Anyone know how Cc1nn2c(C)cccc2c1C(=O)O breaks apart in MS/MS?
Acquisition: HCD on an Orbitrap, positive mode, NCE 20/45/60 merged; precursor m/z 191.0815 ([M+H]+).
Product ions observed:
tall (> 30 %): 191.0814. medium (5–30 %): 79.0540 94.0650 95.0490 104.0493 120.0806 121.0758 132.0681 145.0759 146.0837 147.0915 173.0710. short (≤ 5 %): 106.0649 110.0599 119.0602 131.0603.
